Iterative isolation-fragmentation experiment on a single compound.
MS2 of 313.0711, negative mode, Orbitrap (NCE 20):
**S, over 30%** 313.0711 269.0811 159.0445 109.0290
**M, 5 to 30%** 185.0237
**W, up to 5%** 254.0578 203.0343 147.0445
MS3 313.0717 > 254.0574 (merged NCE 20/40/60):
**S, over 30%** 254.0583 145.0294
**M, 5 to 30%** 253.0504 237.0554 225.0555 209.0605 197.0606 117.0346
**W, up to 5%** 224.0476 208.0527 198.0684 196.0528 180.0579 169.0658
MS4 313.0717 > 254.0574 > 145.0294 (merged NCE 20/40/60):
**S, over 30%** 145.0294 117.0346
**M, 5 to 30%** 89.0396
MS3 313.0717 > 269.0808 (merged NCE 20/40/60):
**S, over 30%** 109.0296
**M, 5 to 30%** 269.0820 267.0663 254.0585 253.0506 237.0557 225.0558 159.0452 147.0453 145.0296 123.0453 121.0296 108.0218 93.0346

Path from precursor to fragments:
C17H13O6- -(CO2)-> C16H13O4-
adduct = [M-H]-
formula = C17H14O6
class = Phenylpropanoids and polyketides / Stilbenes
smiles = O=C(O)C=Cc1ccc(O)c(O)c1C=Cc1ccc(O)c(O)c1
name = salvianolic acid F
